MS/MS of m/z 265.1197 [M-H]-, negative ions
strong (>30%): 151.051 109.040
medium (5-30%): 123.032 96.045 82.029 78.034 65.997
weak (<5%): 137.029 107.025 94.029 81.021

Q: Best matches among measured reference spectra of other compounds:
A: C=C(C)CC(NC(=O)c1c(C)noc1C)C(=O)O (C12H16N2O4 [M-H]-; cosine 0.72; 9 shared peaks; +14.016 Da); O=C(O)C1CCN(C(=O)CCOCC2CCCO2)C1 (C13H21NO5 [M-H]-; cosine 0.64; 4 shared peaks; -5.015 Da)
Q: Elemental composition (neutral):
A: C13H18N2O4
Q: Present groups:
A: carboxylic acid; amide; pyrrolidine
Q: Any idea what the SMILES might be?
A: Cc1noc(C)c1C(=O)N1CC(C)C(C)(C(=O)O)C1
Q: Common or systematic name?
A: rac-(3R,4R)-1-(3,5-dimethyl-1,2-oxazole-4-carbonyl)-3,4-dimethylpyrrolidine-3-carboxylic acid
Q: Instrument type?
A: Bruker timsTOF Pro 2
Q: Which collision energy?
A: 60 eV
Q: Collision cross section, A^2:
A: 163.1
